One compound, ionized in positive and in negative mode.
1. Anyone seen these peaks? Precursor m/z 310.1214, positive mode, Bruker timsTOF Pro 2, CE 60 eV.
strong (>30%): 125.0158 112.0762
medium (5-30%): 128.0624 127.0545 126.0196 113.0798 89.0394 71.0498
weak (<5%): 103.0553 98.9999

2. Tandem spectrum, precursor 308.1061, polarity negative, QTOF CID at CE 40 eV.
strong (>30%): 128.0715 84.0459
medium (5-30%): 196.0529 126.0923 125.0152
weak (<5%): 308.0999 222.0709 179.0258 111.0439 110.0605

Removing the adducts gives 309.1141 from 310.1214 as [M+H]+, 309.1134 from 308.1061 as [M-H]-.
Which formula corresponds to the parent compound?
C16H20ClNO3
Formula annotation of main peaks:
from the [M-H]- precursor, 196.0529 C10H11ClNO-; 128.0715 C6H10NO2-; 126.0923 C7H12NO-; 125.0152 C7H6Cl-; 84.0459 C4H6NO-
Annotated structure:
O=C(O)CC1CC(NC(=O)CCCc2ccc(Cl)cc2)C1
